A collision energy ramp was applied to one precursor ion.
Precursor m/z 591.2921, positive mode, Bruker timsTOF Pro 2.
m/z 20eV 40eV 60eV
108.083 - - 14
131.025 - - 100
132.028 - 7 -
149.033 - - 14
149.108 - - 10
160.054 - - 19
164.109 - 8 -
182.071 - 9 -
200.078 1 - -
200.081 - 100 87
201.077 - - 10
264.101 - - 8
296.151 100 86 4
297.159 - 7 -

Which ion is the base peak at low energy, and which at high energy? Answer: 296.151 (C16H18N5O+) and 131.025 (C7H3N2O+), respectively.
- Note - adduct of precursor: [2M+H]+
- Interpreted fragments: 296.151 C16H18N5O+, 200.081 C11H10N3O+, 131.025 C7H3N2O+, 108.083 C7H10N+
- Empirical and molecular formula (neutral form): C16H17N5O
- Please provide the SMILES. Cc1n[nH]c(C)c1C1CCCN1C(=O)c1ccc(C#N)cn1
